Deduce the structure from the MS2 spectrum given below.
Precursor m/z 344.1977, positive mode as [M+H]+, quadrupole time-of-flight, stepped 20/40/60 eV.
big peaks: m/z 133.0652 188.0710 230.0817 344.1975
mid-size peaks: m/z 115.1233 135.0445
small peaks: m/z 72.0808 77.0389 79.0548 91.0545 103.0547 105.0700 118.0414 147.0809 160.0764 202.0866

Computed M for [M+H]+: 344.1977 - 1.0073 = 343.1904
Note: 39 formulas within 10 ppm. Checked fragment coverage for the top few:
C12H25N9OS +0.4 ppm, 72%
C19H25N3O3 +2.4 ppm, 100%
C9H23F2N9O3 +3.6 ppm, 60%
C14H26ClN7O +4.9 ppm, 99%
Scoring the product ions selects C19H25N3O3 (mass error +2.4 ppm, RDBE 9).
So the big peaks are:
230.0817 C13H12NO3+, loss of C6H14N2
188.0710 C11H10NO2+, loss of C8H16N2O
115.1233 C6H15N2+, loss of C13H11NO3
Observed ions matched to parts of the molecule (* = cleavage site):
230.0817 *C(=O)CCc1ncc(-c2ccc(OC)cc2)o1
188.0710 *Cc1ncc(-c2ccc(OC)cc2)o1
115.1233 *N1CCN(CC)CC1
The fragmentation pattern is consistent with c1(-c2cnc(CCC(=O)N3CCN(CC)CC3)o2)ccc(OC)cc1, formula C19H25N3O3.
